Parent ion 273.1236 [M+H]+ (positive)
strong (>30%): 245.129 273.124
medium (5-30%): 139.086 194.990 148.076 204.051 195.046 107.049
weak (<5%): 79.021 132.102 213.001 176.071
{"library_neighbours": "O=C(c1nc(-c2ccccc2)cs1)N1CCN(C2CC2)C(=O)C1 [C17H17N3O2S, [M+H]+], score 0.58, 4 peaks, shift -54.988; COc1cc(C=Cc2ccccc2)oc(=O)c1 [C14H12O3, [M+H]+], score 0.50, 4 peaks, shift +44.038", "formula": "C15H16N2O3", "fragments": "245.129 C14H17N2O2+, 148.076 C9H10NO+, 139.086 C7H11N2O+, 107.049 C7H7O+", "class": "Carboxylic acids and derivatives / Amino acids, peptides, and analogues", "groups": "lactam; phenol; benzene ring; piperazine; pyrrolidine", "smiles": "CN1C(=O)C2CCCN2C(=O)C1=Cc1ccc(O)cc1", "instrument": "Orbitrap ID-X", "collision_energy": "20% (normalized)"}
